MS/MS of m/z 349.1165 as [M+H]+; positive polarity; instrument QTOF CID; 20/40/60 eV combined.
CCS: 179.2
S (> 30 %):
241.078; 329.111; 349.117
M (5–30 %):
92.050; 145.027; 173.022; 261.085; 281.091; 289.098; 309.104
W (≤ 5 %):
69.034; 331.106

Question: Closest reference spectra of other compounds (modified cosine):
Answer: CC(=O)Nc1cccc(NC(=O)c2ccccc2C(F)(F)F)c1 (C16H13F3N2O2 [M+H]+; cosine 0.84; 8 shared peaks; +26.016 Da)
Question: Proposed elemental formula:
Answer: C18H15F3N2O2
Question: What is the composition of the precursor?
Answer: C18H16F3N2O2+
Question: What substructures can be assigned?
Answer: amide; benzene ring; trifluoromethyl
Question: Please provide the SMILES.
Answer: O=C(Nc1cccc(NC(=O)C2CC2)c1)c1ccccc1C(F)(F)F
Question: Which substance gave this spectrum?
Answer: N-(3-cyclopropaneamidophenyl)-2-(trifluoromethyl)benzamide
